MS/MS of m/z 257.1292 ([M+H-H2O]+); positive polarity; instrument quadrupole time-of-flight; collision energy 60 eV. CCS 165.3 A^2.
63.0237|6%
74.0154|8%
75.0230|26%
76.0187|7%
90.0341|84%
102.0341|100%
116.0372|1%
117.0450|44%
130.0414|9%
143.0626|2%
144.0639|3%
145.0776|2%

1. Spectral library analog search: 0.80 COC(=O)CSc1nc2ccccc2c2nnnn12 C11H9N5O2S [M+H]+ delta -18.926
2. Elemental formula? C15H18N2O3
3. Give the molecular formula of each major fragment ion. 117.0450 C7H5N2+; 102.0341 C7H4N+; 90.0341 C6H4N+; 75.0230 C6H3+; 74.0154 C6H2+
4. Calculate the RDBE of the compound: 8
5. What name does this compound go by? 3-[(3-cyanophenyl)carbamoyl]-2,2-diethylpropanoic acid
6. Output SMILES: CCC(CC)(CC(=O)Nc1cccc(C#N)c1)C(=O)O
